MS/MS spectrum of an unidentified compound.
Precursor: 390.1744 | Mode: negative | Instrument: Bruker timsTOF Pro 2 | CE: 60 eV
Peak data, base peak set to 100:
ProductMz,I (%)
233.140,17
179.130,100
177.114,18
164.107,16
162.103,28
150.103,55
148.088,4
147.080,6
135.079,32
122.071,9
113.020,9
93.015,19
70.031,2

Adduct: [M-H]-
Formula: C19H23F2N5O2
Smiles: CCc1nc(C2CCN(C(=O)CCNC(=O)c3ccc(F)cc3F)CC2)n[nH]1
Name: N-{3-[4-(5-ethyl-1H-1,2,4-triazol-3-yl)piperidin-1-yl]-3-oxopropyl}-2,4-difluorobenzamide
